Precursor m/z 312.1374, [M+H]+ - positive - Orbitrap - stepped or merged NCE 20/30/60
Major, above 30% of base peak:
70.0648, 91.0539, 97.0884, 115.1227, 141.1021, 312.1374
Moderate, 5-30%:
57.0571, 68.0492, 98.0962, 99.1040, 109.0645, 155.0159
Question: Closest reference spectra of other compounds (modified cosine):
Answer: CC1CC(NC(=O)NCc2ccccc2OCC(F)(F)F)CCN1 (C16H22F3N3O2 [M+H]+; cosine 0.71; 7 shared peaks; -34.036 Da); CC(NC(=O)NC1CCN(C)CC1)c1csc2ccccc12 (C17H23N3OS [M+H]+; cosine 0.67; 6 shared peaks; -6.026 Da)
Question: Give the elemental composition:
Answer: C14H21N3O3S
Question: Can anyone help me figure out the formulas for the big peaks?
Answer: 155.0159 C7H7O2S+; 141.1021 C7H13N2O+; 115.1227 C6H15N2+; 99.1040 C6H13N+; 98.0962 C6H12N+; 97.0884 C6H11N+; 91.0539 C7H7+; 70.0648 C4H8N+
Question: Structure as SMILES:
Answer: O=C(NN1CCCCCC1)NS(=O)(=O)c1ccc(C)cc1
Question: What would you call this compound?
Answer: tolazamide
